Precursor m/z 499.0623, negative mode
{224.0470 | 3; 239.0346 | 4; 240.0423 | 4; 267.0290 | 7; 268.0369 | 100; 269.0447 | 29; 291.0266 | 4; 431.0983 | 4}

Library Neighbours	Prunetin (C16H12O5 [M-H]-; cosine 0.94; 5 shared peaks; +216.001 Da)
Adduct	[M+Cl]-
Formula	C21H16F4N4O2S
Class	Organoheterocyclic compounds > Azolidines > Imidazolidines
Smiles	CNC(=O)c1ccc(N2C(=S)N(c3ccc(C#N)c(C(F)(F)F)c3)C(=O)C2(C)C)cc1F
Name	Enzalutamide
Instrument	Orbitrap ID-X
Collision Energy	60% (normalized)
